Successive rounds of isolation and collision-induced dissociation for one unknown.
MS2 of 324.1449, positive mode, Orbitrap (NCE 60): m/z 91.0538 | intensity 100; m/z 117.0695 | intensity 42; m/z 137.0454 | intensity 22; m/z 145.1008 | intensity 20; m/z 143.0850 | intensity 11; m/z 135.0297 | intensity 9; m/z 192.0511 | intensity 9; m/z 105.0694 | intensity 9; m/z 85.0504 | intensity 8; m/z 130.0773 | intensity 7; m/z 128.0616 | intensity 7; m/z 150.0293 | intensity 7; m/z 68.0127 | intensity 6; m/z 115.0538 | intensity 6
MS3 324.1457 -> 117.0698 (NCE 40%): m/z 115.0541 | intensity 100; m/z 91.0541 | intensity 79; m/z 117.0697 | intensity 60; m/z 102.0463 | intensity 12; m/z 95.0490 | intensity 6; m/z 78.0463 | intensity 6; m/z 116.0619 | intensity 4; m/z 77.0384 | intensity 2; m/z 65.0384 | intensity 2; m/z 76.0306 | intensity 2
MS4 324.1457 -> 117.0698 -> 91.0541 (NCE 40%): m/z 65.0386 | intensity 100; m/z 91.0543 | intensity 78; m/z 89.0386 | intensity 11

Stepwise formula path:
C17H18N5O2+ -(C8H9N5O2)-> C9H9+ -(C2H2)-> C7H7+
Ion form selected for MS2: [M+H]+. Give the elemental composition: C17H17N5O2. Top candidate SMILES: O=C(c1cc(=O)n2[nH]cnc2n1)N1CCC(Cc2ccccc2)C1.
